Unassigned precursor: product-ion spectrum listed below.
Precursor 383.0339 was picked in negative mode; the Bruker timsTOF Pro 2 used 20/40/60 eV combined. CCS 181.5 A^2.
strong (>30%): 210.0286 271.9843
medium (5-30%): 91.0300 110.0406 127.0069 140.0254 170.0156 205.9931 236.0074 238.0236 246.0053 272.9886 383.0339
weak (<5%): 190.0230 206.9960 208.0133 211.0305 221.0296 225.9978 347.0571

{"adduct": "[M-H]-", "formula": "C16H9ClF4N4O", "smiles": "O=C(Nc1cccc(F)c1)c1cnn(-c2ncccc2Cl)c1C(F)(F)F"}
